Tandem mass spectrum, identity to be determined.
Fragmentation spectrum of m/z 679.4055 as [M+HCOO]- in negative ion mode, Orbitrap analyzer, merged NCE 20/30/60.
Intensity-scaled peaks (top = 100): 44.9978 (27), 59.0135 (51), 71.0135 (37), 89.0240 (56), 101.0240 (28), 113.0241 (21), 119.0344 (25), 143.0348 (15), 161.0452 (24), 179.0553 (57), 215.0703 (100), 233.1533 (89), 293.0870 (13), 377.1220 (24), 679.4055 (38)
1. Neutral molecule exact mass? 634.4081
2. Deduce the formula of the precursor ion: C37H59O11-
3. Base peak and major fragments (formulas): 233.1533 C15H21O2-, 179.0553 C6H11O6-, 89.0240 C3H5O3-, 71.0135 C3H3O2-, 59.0135 C2H3O2-
4. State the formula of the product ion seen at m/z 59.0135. C2H3O2-
5. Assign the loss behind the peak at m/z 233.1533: C22H38O9
6. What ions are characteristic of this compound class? 113.0241 = hexuronic-acid or hexose ring fragment; 59.0135 = acetate or sugar cross-ring ion
7. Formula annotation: C36H58O9
8. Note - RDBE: 8
9. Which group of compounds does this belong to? Steroids and steroid derivatives / Cucurbitacins
10. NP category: Terpenoids / Triterpenoids
11. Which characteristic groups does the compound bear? aldehyde; alcohol; glycoside; steroid-type tetracycle
12. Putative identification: Momordicoside L
13. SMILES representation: CC(CC=CC(C)(C)O)C1CCC2(C)C3C(OC4OC(CO)C(O)C(O)C4O)C=C4C(CCC(O)C4(C)C)C3(C=O)CCC12C
14. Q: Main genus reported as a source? Momordica
